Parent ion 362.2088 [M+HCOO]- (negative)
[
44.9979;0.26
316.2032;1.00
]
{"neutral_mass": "317.2103", "candidate_formulas": "C18H27N3O2 (+0.9 ppm), C15H28FN3O3 (-2.8 ppm), C16H32NO3P (-4.4 ppm), C13H27F4N3O (+5.0 ppm); 8 CHNOPSFCl formulas within 5 ppm", "formula": "C18H27N3O2", "smiles": "CC(C)c1cncc(NC(=O)C2CCC(C(=O)N(C)C)CC2)c1", "instrument": "Orbitrap ID-X", "collision_energy": "NCE 20"}
